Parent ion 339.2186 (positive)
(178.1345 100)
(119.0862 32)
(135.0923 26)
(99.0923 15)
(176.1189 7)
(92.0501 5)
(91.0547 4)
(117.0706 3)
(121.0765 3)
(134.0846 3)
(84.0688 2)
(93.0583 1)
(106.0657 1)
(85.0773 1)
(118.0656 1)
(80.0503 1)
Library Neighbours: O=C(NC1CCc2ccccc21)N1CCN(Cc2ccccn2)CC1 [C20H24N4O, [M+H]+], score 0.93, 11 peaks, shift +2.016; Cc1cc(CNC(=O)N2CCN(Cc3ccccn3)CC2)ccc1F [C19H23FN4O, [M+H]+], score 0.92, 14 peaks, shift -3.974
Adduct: [M+H]+
Neutral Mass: 338.2107
Candidate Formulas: C20H26N4O (+2.0 ppm), C10H27FN10S (-3.4 ppm), C17H32F2O2S (+6.6 ppm); 25 CHNOPSFCl formulas within 10 ppm
Formula: C20H26N4O
Smiles: Cc1ccc(C(C)NC(=O)N2CCN(Cc3ccccn3)CC2)cc1
Instrument: Bruker timsTOF Pro 2
Collision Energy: 40 eV
Ccs: 171.1
